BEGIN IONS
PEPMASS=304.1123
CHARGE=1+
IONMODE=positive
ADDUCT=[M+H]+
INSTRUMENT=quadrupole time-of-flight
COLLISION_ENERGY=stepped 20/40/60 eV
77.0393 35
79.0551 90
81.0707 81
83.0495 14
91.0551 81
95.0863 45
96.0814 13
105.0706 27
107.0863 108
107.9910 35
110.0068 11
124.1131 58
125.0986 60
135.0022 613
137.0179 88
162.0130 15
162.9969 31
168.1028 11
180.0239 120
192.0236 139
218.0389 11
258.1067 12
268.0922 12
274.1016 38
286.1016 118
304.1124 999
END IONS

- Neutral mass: 303.1041
- Proposed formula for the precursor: C15H18N3O2S+
- Which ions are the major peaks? 286.1016 C15H16N3OS+; 192.0236 C8H6N3OS+; 180.0239 C7H6N3OS+; 135.0022 C6H3N2S+; 107.0863 C8H11+
- Suggest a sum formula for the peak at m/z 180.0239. C7H6N3OS+
- Loss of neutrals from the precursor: H2O (water) to 286.1016
- What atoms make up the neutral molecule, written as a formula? C15H17N3O2S
- Count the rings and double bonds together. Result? 9
- Structural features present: amide, piperidine, thiophene, pyrimidine
- Which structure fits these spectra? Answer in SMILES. O=C(c1ncnc2ccsc12)N1CCCCC12CCOC2
